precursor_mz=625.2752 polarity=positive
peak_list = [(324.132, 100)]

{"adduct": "[2M+Na]+", "formula": "C16H19N3O3", "precursor_ion": "C32H38N6NaO6+", "instrument": "Bruker timsTOF Pro 2", "collision_energy": "40 eV", "ccs": "244.8"}
